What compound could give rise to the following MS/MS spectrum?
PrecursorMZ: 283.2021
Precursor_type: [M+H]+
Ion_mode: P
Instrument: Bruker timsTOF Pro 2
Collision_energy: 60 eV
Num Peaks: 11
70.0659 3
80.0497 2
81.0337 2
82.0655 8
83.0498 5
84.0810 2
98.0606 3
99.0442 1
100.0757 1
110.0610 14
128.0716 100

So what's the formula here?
C15H26N2O3
Tentative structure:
CCN(C(=O)CN1CCC(C(=O)O)C1)C1CCCCC1
